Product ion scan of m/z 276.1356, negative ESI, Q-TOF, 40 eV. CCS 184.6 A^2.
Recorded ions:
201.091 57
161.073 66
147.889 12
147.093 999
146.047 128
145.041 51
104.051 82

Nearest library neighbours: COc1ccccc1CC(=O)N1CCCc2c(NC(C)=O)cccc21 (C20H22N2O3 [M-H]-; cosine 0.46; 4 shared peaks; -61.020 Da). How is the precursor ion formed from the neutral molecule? [M-H]-. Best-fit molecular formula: C14H19N3O3. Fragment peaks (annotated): 147.093 C9H11N2-; 146.047 C8H6N2O-; 104.051 C7H6N-. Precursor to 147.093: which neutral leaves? C5H7NO3. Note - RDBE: 7. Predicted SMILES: C(=O)(O)C(C)N(C)C(=O)c1ccc(N2CCCC2)nc1.
